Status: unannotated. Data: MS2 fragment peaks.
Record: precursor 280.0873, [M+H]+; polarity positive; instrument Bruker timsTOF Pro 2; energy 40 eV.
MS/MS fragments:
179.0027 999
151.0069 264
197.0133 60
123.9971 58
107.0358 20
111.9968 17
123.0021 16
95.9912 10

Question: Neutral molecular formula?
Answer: C11H13N5O2S
Question: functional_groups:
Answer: amide; methoxy; pyrrolidine; thiazole
Question: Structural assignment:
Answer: COC1CCN(C(=O)c2csc(-c3nnc[nH]3)n2)C1
